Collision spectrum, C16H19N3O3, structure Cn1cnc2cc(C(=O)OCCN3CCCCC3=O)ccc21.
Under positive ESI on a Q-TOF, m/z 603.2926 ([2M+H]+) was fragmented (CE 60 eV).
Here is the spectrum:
productMz=98.097; int=3; annotation=C6H12N+
productMz=126.092; int=100; annotation=C7H12NO+
productMz=131.061; int=2; annotation=C8H7N2+
productMz=159.056; int=55; annotation=C9H7N2O+
productMz=177.067; int=94; annotation=C9H9N2O2+
